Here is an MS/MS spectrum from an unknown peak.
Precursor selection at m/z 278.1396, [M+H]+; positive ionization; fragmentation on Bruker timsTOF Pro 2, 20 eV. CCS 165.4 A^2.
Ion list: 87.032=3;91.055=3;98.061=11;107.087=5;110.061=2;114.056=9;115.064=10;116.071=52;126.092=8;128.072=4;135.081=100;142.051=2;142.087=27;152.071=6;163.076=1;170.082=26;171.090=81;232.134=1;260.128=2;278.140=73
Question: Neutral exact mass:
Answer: 277.1314
Question: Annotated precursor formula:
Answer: C15H20NO4+
Question: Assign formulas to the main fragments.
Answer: 171.090 C8H13NO3+; 170.082 C8H12NO3+; 142.087 C7H12NO2+; 135.081 C9H11O+; 116.071 C5H10NO2+
Question: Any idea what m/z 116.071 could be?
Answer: C5H10NO2+
Question: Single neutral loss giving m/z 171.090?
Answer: C7H7O
Question: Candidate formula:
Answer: C15H19NO4
Question: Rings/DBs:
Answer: 7
Question: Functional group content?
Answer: carboxylic acid, amide, benzene ring, pyrrolidine
Question: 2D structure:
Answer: Cc1ccc(OC(C)C(=O)N2CCC(C(=O)O)C2)cc1
